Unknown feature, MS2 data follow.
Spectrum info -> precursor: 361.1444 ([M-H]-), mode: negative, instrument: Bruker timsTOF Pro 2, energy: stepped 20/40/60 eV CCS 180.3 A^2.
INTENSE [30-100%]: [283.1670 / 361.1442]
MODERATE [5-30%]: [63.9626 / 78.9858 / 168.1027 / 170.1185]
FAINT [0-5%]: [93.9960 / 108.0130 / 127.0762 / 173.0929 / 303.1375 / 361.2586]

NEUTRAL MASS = 362.1512
FORMULA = C15H26N2O6S
SMILES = CS(=O)(=O)N(CC(=O)O)CC1CN(C(=O)C2CCCCC2)CCO1
NAME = 2-{N-[(4-cyclohexanecarbonylmorpholin-2-yl)methyl]methanesulfonamido}acetic acid
